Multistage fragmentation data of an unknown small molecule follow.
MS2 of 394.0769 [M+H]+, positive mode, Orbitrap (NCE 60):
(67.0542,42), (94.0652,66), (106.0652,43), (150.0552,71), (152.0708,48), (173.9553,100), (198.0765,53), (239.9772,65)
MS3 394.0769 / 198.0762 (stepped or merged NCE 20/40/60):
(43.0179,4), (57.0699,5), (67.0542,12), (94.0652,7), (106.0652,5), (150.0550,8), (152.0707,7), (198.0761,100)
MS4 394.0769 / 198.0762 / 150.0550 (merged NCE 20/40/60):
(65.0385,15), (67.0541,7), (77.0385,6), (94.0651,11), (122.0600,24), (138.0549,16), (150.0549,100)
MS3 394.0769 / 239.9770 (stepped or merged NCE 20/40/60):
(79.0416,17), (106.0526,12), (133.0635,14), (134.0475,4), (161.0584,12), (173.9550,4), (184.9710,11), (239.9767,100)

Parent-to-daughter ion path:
C17H21BrN3O3+, minus C9H14O2 gives C8H7BrN3O+
Formula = C17H20BrN3O3
Smiles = CC(C)N(C(=O)c1coc(C2CCOCC2)n1)c1ccc(Br)cn1
